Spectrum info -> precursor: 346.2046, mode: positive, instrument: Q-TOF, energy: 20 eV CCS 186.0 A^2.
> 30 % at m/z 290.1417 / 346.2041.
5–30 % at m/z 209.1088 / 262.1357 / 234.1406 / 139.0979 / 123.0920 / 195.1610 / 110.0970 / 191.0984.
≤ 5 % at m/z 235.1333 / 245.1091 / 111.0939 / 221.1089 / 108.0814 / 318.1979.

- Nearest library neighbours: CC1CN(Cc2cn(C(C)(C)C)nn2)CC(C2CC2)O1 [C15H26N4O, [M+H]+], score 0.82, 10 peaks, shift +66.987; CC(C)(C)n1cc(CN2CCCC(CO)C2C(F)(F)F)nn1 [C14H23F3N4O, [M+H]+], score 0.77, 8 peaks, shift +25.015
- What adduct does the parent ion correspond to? [M+H]+
- Monoisotopic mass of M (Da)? 345.1965
- What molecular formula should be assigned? C18H24FN5O
- Top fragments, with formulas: 290.1417 C14H17FN5O+, 209.1088 C11H14FN2O+, 139.0979 C6H11N4+
- Which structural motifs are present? lactam; tertiary amine; benzene ring; aryl fluoride
- Structure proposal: CN(Cc1cn(C(C)(C)C)nn1)C1CCN(c2ccccc2F)C1=O
